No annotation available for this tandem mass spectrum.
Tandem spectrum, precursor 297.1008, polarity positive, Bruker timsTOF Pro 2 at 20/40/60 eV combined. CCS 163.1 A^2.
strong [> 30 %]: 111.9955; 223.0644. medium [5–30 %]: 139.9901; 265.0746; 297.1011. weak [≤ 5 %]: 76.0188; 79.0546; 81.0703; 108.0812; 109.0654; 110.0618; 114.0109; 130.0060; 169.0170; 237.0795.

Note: [M+H]+ assumed; M = 297.1008 - 1.0073 = 296.0935 Da.
Mass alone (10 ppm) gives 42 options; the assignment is C14H17ClN2O3, error +2.5 ppm, RDBE 7.
Fragment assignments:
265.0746 C13H14ClN2O2+, loss of methanol (CH4O)
223.0644 C11H12ClN2O+, loss of C3H6O2 (methyl acetate or propionic acid)
139.9901 C6H3ClNO+, loss of C8H15NO2
111.9955 C5H3ClN+, loss of C9H15NO3
81.0703 C6H9+, loss of C8H9ClN2O3
76.0188 C5H2N+, loss of C9H16ClNO3
Which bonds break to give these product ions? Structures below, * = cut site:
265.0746 *C(=O)CC1CCCCN1C(=O)c1cc(Cl)ccn1
223.0644 *C1CCCCN1C(=O)c1cc(Cl)ccn1
139.9901 *C(=O)c1cc(Cl)ccn1
111.9955 *c1cc(Cl)ccn1
The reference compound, COC(=O)CC1CCCCN1C(=O)c1cc(Cl)ccn1, has the formula C14H17ClN2O3.
